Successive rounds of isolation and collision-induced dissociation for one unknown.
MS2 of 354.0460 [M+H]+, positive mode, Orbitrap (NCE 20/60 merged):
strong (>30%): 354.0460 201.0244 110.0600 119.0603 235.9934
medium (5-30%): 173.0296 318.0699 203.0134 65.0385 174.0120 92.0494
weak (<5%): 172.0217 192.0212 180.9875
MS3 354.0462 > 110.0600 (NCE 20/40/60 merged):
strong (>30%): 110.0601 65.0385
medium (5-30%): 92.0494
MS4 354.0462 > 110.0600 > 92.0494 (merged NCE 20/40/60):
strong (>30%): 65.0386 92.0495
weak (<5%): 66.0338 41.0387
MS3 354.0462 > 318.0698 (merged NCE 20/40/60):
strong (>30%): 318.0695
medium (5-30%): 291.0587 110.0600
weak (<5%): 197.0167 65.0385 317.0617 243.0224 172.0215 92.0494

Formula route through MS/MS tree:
C18H13ClN3OS+ -(ClH)-> C18H12N3OS+
Formula: C18H12ClN3OS
Smiles: Cc1ccnc(-c2nc3scc(-c4ccccc4Cl)c3c(=O)[nH]2)c1
